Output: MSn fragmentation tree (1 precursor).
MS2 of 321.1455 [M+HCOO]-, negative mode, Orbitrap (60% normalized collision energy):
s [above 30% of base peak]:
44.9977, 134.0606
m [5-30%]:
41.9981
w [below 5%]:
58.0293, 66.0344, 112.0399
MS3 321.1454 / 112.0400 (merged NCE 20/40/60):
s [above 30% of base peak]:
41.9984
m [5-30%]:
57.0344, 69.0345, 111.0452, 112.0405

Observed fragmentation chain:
C16H21N2O5-, minus C11H15NO3 gives C5H6NO2-
- What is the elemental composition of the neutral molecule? C15H20N2O3
- Write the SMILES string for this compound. C1(O)(CCNC(=O)Nc2cccc3c2CCO3)CCC1
